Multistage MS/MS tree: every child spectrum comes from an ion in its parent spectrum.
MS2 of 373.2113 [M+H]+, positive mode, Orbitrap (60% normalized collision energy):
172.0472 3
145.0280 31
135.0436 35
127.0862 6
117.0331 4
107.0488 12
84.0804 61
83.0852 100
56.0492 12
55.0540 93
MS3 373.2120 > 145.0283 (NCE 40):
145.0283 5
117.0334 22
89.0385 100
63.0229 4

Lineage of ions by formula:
C21H29N2O4+ -(C12H24N2O2)-> C9H5O2+
{"formula": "C21H28N2O4", "smiles": "C1CCC(C(=O)NC2CCN(C(=O)Cc3ccc(C(=O)O)cc3)CC2)CC1"}
